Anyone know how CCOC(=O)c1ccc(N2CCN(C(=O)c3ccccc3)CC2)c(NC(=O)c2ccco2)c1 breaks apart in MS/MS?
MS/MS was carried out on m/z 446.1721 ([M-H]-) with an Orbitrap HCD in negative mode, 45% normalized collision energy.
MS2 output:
high, > 30 % at m/z 231.0764 [C12H11N2O3-]; 299.1025 [C16H15N2O4-].
mid, 5–30 % at m/z 189.0656 [C10H9N2O2-]; 255.0759 [C14H11N2O3-]; 120.0449 [C7H6NO-].
